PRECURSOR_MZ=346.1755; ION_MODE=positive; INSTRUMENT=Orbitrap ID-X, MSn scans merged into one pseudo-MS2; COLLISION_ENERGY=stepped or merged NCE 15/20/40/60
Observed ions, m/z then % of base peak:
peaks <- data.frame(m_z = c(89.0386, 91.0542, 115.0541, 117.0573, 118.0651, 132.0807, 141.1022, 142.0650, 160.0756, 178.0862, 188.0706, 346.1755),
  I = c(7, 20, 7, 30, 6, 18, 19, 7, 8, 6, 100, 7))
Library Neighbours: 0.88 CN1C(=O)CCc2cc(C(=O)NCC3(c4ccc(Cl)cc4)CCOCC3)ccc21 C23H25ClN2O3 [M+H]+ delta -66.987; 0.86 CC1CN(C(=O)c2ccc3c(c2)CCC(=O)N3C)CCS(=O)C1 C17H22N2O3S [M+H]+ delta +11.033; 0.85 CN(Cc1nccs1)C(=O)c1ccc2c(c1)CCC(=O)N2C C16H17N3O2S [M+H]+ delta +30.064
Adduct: [M+H]+
Neutral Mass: 345.1689
Candidate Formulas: C13H24ClN7O2 (+0.6 ppm), C18H23N3O4 (-1.8 ppm), C9H25FN7O4P (-2.2 ppm), C17H26F2NO2P (+3.8 ppm), C13H26F3N3O2S (-4.5 ppm); 22 CHNOPSFCl formulas within 5 ppm
Formula: C18H23N3O4
Smiles: O1CCN(C(=O)c2ccc3c(c2)CCC(=O)N3C)CC1CNC(C)=O
